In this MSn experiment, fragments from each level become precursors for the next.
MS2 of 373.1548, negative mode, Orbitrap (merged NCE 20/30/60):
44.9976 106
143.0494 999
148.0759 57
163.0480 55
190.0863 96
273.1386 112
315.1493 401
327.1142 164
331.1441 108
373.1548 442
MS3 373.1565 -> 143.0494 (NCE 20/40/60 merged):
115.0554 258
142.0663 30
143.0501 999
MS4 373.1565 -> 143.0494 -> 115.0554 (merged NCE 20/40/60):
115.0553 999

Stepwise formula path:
C23H21N2O3- -(C13H14N2O2)-> C10H7O- -(CO)-> C9H7-
ADDUCT	[M-H]-
FORMULA	C23H22N2O3
SMILES	CC(=O)N1CCCc2ccc(NC(=O)COc3ccc4ccccc4c3)cc21
